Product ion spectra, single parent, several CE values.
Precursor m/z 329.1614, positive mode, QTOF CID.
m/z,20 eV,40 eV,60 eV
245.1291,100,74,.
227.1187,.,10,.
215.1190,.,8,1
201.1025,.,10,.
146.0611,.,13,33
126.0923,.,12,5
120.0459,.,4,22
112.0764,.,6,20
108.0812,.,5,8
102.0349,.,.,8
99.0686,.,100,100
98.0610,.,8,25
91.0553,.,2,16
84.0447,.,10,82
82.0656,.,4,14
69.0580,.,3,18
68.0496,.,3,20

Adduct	[M+H]+
Fragments	245.1291 C14H17N2O2+, 201.1025 C12H13N2O+, 146.0611 C9H8NO+, 126.0923 C7H12NO+, 120.0459 C7H6NO+, 112.0764 C6H10NO+, 98.0610 C5H8NO+, 91.0553 C7H7+
Formula	C17H20N4O3
Smiles	Cc1noc(C2C(C)OCCN2CCOc2ccccc2C#N)n1
